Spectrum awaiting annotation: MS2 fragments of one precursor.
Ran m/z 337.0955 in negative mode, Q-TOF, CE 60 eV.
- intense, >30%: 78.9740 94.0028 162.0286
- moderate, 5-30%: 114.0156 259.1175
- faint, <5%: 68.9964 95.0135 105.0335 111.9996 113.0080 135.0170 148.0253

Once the [M-H]- adduct is accounted for, M = 337.0955 + 1.0073 = 338.1028 Da.
83 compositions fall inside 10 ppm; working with C12H17F3N4O2S (+1.0 ppm; RDBE 5).
Key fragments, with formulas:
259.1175 C11H14F3N4-, loss of CH2O2S
162.0286 C5H3F3N3-, loss of C7H13NO2S
114.0156 C5H2F2N-, loss of C7H14FN3O2S
78.9740 HNO2S-, loss of C12H15F3N3
68.9964 CF3-, loss of C11H16N4O2S
Substructure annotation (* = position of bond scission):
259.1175 *NC1CCCC1CNc1ccc(C(F)(F)F)nn1
162.0286 *Nc1ccc(C(F)(F)F)nn1
78.9740 *NS(*)(=O)=O
68.9964 *C(F)(F)F
Verdict: N-[2-({[6-(trifluoromethyl)pyridazin-3-yl]amino}methyl)cyclopentyl]methanesulfonamide, formula C12H17F3N4O2S, SMILES CS(=O)(=O)NC1CCCC1CNc1ccc(C(F)(F)F)nn1.
